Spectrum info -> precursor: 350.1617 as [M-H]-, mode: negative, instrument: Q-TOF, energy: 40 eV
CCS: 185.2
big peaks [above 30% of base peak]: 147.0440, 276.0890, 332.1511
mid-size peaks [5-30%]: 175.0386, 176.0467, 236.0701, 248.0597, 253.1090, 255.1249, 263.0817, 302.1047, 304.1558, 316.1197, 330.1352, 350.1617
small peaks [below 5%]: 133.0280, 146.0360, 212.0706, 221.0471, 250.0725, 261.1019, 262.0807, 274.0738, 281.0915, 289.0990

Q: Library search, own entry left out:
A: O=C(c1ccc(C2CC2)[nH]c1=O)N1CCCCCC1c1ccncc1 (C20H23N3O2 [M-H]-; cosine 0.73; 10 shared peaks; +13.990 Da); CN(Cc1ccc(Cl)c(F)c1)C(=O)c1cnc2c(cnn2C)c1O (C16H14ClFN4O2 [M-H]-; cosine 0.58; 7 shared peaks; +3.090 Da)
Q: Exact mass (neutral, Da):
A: 351.1695
Q: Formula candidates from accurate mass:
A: C11H25N7O4S (+0.3 ppm), C11H22F5N5O2 (-1.1 ppm), C19H21N5O2 (-1.6 ppm), C8H24ClF2N9O2 (-5.6 ppm), C11H22FN7O5 (+6.6 ppm); 39 CHNOPSFCl formulas within 10 ppm
Q: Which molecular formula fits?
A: C19H21N5O2
Q: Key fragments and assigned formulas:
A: 332.1511 C19H18N5O-; 304.1558 C18H18N5-; 276.0890 C15H10N5O-; 255.1249 C14H15N4O-; 175.0386 C8H5N3O2-
Q: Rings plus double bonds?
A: 12
Q: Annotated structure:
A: Cn1ncc2c(O)c(C(=O)N3CCCCCC3c3ccncc3)cnc21
